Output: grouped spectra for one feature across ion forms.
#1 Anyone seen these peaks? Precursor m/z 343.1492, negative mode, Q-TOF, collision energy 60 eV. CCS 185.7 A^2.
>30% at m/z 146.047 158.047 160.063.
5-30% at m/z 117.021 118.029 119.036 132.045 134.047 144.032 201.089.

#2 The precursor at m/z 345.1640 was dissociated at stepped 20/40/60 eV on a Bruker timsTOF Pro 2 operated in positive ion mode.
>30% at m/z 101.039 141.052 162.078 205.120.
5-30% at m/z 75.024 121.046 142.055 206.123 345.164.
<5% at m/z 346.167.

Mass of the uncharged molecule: 344.1565 from 343.1492 as [M-H]-; 344.1567 from 345.1640 as [M+H]+.
{"formula": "C17H18F2N6", "fragments": "from the [M-H]- precursor, 160.063 C7H6N5-; 158.047 C7H4N5-; 146.047 C6H4N5-; 132.045 C6H4N4-; 117.021 C5HN4-", "name": "6-{4-[1-(2,4-difluorophenyl)ethyl]piperazin-1-yl}-7H-purine", "smiles": "CC(c1ccc(F)cc1F)N1CCN(c2ncnc3nc[nH]c23)CC1"}
